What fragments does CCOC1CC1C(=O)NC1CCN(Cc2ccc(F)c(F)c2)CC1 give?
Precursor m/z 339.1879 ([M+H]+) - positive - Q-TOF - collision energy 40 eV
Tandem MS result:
| m/z | rel. int. |
|---|---|
| 85.029 | 269 |
| 127.036 | 999 |
| 208.094 | 53 |
| 210.109 | 175 |
Collision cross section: 182.6
